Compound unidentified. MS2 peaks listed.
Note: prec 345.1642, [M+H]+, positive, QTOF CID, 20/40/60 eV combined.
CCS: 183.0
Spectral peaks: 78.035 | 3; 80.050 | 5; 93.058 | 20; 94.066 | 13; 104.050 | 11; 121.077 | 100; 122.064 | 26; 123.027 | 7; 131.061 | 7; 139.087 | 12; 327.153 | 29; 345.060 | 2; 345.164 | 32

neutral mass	344.1558
precursor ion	C19H25N2O2S+
fragments	327.153 C19H23N2OS+, 139.087 C7H11N2O+, 121.077 C7H9N2+, 94.066 C6H8N+, 93.058 C6H7N+
neutral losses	H2O (water) to 327.153
formula	C19H24N2O2S
rdbe	9
groups	amide, alcohol, thioether, benzene ring, pyridine
smiles	CC(C)(C)c1ccc(SCC(=O)NC(CO)c2ccccn2)cc1
